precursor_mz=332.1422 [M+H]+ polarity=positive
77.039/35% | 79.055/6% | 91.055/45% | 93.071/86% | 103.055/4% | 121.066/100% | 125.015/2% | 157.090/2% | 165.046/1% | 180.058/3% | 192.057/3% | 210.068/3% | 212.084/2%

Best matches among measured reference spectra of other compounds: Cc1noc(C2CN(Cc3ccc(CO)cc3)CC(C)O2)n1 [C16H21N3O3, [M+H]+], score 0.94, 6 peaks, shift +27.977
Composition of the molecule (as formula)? C19H22ClNO2
Are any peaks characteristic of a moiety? 91.055 = benzyl/tropylium; 77.039 = phenyl
Degrees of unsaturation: 9
What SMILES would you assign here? C1C(CO)C(c2ccc(Cl)cc2)CN1Cc1ccc(CO)cc1
MS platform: Bruker timsTOF Pro 2
Energy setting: 40 eV
Collision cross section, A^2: 184.8
